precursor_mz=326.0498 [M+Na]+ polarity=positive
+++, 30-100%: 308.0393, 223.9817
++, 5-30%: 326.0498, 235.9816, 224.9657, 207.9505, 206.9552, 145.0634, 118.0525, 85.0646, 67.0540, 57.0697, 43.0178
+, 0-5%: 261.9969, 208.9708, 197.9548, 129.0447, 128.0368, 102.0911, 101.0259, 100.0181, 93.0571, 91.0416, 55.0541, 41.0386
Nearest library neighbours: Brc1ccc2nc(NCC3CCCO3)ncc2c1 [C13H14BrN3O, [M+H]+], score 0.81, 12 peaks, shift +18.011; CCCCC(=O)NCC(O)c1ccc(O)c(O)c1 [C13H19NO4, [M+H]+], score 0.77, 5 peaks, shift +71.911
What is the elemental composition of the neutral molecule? C13H13N5S2
What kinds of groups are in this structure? thioether; benzene ring; thiazole
Report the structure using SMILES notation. CSc1cccc2sc(N3CC(n4nccn4)C3)nc12
Structure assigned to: 4-(methylsulfanyl)-2-[3-(2H-1,2,3-triazol-2-yl)azetidin-1-yl]-1,3-benzothiazole
MS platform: Orbitrap ID-X, MSn scans merged into one pseudo-MS2
Which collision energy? merged NCE 20/30/40/60
